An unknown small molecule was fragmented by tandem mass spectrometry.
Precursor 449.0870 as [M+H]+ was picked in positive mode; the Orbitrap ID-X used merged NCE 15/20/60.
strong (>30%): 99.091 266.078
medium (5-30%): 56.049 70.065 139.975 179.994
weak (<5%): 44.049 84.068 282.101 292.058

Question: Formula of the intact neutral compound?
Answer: C20H21ClN4O2S2
Question: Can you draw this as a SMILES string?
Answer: c1cc(Cl)cc(NC(=O)N2CCN(Cc3nc(-c4cccs4)cs3)CC2)c1OC
